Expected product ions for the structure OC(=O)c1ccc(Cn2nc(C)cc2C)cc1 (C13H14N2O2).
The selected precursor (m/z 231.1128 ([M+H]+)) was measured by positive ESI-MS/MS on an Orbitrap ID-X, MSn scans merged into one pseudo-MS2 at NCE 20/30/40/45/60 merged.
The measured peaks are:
  Ion m/z abundance
-------------------
   51.023       112
   77.038       217
   79.054       128
   95.049       530
  105.045        80
  107.049       999
  135.044       909
  231.113       436
